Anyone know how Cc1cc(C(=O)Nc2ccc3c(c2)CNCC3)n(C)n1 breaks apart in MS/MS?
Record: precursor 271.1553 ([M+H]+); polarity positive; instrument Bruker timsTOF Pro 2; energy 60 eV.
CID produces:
Faint	130.066	132.068
Moderate	77.039	91.054	97.076	117.057	128.050
Intense	123.056
Collision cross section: 180.6
